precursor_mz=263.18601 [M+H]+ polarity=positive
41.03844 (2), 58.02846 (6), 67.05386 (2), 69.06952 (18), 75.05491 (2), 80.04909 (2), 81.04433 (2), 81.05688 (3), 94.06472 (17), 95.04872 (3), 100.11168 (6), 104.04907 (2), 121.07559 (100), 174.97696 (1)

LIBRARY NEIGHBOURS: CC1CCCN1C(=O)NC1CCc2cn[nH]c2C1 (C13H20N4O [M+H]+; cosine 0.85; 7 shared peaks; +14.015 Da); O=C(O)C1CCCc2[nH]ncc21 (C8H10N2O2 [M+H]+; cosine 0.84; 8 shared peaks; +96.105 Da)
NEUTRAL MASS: 262.1794
FORMULA: C14H22N4O
GROUPS: urea, pyrazole
SMILES: C1c2[nH]ncc2CCC1NC(=O)N(C)C1CCCC1
INSTRUMENT: Orbitrap ID-X
COLLISION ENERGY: NCE 60%
